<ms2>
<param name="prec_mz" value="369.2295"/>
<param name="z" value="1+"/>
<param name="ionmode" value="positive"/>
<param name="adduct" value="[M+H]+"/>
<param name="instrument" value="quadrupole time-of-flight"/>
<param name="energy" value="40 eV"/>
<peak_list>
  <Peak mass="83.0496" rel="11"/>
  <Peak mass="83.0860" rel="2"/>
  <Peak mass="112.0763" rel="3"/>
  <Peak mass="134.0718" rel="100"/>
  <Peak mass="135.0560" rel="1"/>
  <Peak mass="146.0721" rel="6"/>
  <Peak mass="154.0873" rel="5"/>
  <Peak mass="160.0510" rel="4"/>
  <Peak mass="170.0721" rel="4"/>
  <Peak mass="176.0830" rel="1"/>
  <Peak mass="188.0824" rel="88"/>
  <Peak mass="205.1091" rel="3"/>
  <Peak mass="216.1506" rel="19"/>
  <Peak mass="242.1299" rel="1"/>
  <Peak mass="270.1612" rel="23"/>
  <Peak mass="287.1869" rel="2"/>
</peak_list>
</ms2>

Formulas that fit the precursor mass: C21H28N4O2 (+2.7 ppm), C15H30F2N4O4 (-3.5 ppm), C21H36OS2 (+4.0 ppm); 38 CHNOPSFCl formulas within 10 ppm. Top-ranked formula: C21H28N4O2. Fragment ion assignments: 270.1612 C16H20N3O+; 188.0824 C10H10N3O+; 134.0718 C7H8N3+. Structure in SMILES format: CC1CC1C(=O)NCCC(=O)Nc1nc2ccccc2n1C1CCCCC1.
